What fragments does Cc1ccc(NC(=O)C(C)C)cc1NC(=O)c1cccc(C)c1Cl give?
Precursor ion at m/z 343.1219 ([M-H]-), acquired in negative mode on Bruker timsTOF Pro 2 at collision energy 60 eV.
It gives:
-----
  217.098 (38) [C12H13N2O2-]
  201.065 (9) [C11H9N2O2-]
  147.056 (100) [C8H7N2O-]
  146.047 (6) [C8H6N2O-]
-----
Ion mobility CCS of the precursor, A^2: 190.3
